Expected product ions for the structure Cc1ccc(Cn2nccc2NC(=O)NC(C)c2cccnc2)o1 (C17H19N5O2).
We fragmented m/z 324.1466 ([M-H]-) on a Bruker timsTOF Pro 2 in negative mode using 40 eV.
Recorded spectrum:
x=82.042; I=999; assignment=C3H4N3- / x=92.026; I=93; assignment=C4H2N3- / x=108.048; I=135 / x=118.041; I=88; assignment=C6H4N3- / x=134.072; I=92; assignment=C7H8N3- / x=135.056; I=142; assignment=C7H7N2O- / x=159.056; I=152; assignment=C9H7N2O- / x=176.083; I=148; assignment=C9H10N3O-
